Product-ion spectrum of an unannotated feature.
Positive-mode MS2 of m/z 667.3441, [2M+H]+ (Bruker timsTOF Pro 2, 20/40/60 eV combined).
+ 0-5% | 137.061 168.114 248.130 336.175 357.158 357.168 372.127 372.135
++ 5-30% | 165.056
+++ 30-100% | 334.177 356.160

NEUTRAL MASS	333.1689
PRECURSOR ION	C34H47N6O8+
FRAGMENTS	334.177 C17H24N3O4+, 165.056 C9H9O3+
FORMULA	C17H23N3O4
RDBE	8
GROUPS	amide, methoxy, urea, benzene ring, piperidine
NAME	1-[1-(3,5-dimethoxybenzoyl)piperidin-3-yl]imidazolidin-2-one
SMILES	COc1cc(OC)cc(C(=O)N2CCCC(N3CCNC3=O)C2)c1
